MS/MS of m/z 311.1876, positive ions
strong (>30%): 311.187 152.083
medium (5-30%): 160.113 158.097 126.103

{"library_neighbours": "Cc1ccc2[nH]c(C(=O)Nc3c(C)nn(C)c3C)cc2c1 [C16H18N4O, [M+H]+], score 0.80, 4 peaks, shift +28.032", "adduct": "[M+H]+", "formula": "C18H22N4O", "precursor_ion": "C18H23N4O+", "smiles": "CCc1cc(NC(=O)C(C)c2cn(C)c3ccccc23)n(C)n1", "instrument": "Bruker timsTOF Pro 2", "collision_energy": "20 eV", "ccs": "177.8"}
